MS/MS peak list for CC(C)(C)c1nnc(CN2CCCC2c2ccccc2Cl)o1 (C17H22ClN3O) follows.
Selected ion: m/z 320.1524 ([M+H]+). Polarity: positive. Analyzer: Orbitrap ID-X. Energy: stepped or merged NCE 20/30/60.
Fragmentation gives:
-----
68.049; 8
69.057; 7
125.015; 18
129.070; 12
130.078; 23
165.047; 24
194.073; 100
320.153; 3
-----
